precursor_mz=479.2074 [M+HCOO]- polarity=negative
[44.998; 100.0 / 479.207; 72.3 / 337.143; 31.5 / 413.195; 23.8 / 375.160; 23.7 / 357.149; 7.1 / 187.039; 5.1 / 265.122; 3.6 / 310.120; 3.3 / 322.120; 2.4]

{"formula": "C24H31FO6", "fragments": "413.195 C24H29O6-; 337.143 C21H21O4-; 310.120 C19H18O4-", "class": "Lipids and lipid-like molecules > Steroids and steroid derivatives > Hydroxysteroids", "groups": "ketone, alcohol, steroid-type tetracycle", "name": "Triamcinolone acetonide", "smiles": "CC1(C)OC2CC3C4CCC5=CC(=O)C=CC5(C)C4(F)C(O)CC3(C)C2(C(=O)CO)O1", "instrument": "Orbitrap ID-X, MSn scans merged into one pseudo-MS2", "collision_energy": "stepped or merged NCE 20/30/40/60"}
